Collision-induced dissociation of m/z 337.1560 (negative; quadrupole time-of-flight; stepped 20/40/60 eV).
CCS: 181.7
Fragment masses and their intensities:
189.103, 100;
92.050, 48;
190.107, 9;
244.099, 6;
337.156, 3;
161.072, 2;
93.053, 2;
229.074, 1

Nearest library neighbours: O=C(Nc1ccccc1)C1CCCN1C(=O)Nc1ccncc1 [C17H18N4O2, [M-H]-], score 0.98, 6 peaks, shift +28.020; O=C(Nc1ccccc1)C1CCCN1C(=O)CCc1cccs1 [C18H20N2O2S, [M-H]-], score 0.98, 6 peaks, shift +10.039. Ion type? [M-H]-. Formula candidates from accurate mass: C20H22N2O3 (+0.7 ppm), C11H27N6O2PS (-6.2 ppm), C20H22F4 (-7.4 ppm), C17H26N2O3S (-9.3 ppm); 44 CHNOPSFCl formulas within 10 ppm. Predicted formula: C20H22N2O3. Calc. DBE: 11. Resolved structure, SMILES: COc1cccc(CC(=O)N2CCCC2C(=O)Nc2ccccc2)c1. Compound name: 1-[2-(3-methoxyphenyl)acetyl]-N-phenylpyrrolidine-2-carboxamide.
